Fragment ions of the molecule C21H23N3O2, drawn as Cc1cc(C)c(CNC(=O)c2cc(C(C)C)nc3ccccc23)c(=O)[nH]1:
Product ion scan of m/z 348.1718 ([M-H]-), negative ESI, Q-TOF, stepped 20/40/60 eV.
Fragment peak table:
213.103, 100 C13H13N2O- / 348.173, 19 C21H22N3O2- / 122.061, 10 C7H8NO- / 170.096, 5 C12H12N-
